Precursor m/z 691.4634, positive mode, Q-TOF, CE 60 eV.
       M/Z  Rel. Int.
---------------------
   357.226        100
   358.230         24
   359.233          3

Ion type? [2M+Na]+. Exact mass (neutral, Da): 334.2369. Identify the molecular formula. C18H30N4O2. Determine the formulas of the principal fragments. 357.226 C18H30N4NaO2+.
